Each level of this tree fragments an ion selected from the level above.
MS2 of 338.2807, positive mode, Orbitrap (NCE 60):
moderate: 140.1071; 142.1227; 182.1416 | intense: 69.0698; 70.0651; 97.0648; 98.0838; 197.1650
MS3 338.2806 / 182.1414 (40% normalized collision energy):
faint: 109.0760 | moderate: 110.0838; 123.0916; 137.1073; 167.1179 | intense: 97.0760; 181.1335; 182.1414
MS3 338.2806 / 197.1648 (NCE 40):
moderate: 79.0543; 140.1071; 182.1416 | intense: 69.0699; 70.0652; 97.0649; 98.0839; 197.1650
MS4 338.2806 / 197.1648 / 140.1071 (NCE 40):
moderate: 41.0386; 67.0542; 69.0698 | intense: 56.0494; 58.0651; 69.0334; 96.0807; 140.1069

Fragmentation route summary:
C19H36N3O2+, minus C9H18NO gives C10H18N2O+
C19H36N3O2+, minus C8H15NO gives C11H21N2O+, minus C3H7N gives C8H14NO+
adduct	[M+H]+
formula	C19H35N3O2
smiles	CC1CCCC(NC(=O)CN2CCN(CCC3CCOC3)CC2)C1
